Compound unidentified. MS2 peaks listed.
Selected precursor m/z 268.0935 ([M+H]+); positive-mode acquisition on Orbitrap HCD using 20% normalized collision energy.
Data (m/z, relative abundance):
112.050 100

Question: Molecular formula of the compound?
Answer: C11H13N3O5
Question: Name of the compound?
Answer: ethynylcytidine
Question: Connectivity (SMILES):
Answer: C#CC1(O)C(CO)OC(n2ccc(N)nc2=O)C1O
